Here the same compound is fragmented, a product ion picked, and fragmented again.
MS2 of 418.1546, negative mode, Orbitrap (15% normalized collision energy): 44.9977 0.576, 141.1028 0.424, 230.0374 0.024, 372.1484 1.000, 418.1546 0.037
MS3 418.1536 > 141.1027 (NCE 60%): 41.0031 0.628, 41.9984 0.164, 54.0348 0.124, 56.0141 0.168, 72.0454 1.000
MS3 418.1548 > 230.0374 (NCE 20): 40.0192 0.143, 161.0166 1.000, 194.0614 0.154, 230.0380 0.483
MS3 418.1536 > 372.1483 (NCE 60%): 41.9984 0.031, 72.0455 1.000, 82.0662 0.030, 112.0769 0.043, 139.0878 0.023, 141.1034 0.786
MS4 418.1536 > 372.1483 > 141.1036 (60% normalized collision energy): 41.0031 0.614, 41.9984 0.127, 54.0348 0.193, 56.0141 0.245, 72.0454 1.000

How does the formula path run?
C21H25ClN3O4- -(C14H12ClNO3)-> C7H13N2O-
C21H25ClN3O4- -(C8H16N2O3)-> C13H9ClNO-
C21H25ClN3O4- -(CH2O2)-> C20H23ClN3O2- -(C13H10ClNO)-> C7H13N2O-
1. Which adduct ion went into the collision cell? [M+HCOO]-
2. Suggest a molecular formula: C20H24ClN3O2
3. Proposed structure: CNC(=O)C1CCCN(C(=O)NC(C)c2ccc(Cl)c3ccccc23)C1
4. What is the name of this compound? N1-[1-(4-chloronaphthalen-1-yl)ethyl]-N3-methylpiperidine-1,3-dicarboxamide
